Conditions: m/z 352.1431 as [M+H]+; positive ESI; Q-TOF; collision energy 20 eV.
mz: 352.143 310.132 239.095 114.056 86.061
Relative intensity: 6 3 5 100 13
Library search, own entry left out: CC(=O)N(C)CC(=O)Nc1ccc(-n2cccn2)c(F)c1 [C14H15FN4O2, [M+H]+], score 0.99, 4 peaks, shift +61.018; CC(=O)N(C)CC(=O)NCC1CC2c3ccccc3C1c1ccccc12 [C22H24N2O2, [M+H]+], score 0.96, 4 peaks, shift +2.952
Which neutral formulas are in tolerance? C17H22ClN3O3 (+2.4 ppm), C13H15F2N9O (-2.7 ppm), C23H17N3O (-3.8 ppm), C15H19ClFN7 (-4.6 ppm); 66 CHNOPSFCl formulas within 10 ppm
MolecularFormula: C17H22ClN3O3
MS2 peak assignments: 239.095 C12H16ClN2O+, 114.056 C5H8NO2+, 86.061 C4H8NO+
Rings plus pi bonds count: 8
Compound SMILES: CC(=O)N(C)CC(=O)N1CCCN(C(=O)c2ccc(Cl)cc2)CC1
